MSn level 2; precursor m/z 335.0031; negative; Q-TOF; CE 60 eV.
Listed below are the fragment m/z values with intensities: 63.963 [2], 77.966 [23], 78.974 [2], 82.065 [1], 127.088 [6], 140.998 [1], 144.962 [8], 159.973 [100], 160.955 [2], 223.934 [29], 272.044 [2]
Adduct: [M-H]-
Neutral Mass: 336.0102
Formula: C12H14Cl2N2O3S
Rdbe: 6
Smiles: c1c(Cl)cc(Cl)cc1S(=O)(=O)NC1(C(N)=O)CCCC1
